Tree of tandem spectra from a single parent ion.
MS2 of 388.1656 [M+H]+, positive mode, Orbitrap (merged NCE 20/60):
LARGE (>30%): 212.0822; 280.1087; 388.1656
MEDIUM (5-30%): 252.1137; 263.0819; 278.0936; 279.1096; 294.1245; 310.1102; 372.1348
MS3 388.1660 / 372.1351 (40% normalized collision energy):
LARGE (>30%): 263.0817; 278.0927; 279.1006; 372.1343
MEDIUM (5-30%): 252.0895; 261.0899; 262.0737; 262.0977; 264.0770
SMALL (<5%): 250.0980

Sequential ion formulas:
C23H22N3O3+, minus CH4 gives C22H18N3O3+
Formula	C23H21N3O3
Smiles	COc1cc2ncnc(Nc3ccc(Oc4ccccc4)cc3C)c2cc1OC
Name	APS-2-79
